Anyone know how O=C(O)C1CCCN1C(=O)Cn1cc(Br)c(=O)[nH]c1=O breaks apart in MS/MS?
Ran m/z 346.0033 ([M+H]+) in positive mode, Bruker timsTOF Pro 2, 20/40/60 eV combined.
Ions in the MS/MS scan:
[
* 68.049	2% = C4H6N+
* 70.065	100% = C4H8N+
* 104.935	10%
* 116.071	88% = C5H10NO2+
* 131.944	6%
* 159.940	51%
* 202.945	27% = C5H4BrN2O2+
* 230.940	16% = C6H4BrN2O3+
* 232.942	3%
* 299.998	3% = C10H11BrN3O3+
]
Collision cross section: 165.9
